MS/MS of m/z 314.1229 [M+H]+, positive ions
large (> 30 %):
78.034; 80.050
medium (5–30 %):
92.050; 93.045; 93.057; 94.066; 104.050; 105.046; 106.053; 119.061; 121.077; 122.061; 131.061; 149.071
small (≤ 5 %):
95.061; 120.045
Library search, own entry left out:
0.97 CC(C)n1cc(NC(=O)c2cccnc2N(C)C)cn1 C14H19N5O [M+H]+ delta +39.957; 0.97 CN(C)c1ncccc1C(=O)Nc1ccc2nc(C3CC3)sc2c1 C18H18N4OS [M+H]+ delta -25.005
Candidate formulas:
C13H14F3N5O (+1.8 ppm), C9H16N9O2P (-2.7 ppm), C13H22F3NS2 (+3.3 ppm), C18H19NO2S (+6.3 ppm); 37 CHNOPSFCl formulas within 10 ppm
Formula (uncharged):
C13H14F3N5O
Elemental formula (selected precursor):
C13H15F3N5O+
Inferred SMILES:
CN(C)c1ncccc1C(=O)Nc1cnn(CC(F)(F)F)c1
Which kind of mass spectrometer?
Bruker timsTOF Pro 2
Energy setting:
60 eV
Collision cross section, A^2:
173.8
